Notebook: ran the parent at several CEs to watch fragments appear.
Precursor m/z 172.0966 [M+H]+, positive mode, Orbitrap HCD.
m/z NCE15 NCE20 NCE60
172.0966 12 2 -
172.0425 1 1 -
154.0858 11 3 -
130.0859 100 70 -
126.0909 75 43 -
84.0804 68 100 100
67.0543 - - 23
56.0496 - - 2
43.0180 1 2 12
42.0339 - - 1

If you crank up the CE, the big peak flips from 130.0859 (C6H12NO2+) to 84.0804 (C5H10N+).
FORMULA: C8H13NO3
SMILES: C(=O)(O)C1(NC(C)=O)CCCC1
